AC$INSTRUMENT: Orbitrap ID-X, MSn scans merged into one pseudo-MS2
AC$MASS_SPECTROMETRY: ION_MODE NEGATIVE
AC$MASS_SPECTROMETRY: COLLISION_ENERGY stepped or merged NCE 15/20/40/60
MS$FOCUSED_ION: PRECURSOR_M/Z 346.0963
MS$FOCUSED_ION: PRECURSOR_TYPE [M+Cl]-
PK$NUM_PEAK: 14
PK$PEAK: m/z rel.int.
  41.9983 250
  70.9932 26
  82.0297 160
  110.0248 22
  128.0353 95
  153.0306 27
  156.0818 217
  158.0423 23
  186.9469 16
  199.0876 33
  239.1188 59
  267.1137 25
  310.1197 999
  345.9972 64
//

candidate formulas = C17H17N3O3 (-0.3 ppm), C9H19ClFN7O2 (-1.2 ppm), C12H18ClN7O (+2.5 ppm); 18 CHNOPSFCl formulas within 5 ppm
formula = C17H17N3O3
fragments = 310.1197 C17H16N3O3-, 156.0818 C11H10N-, 41.9983 CNO-
smiles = Cc1ccc2nc(C)cc(C(=O)NC3CCC(=O)NC3=O)c2c1
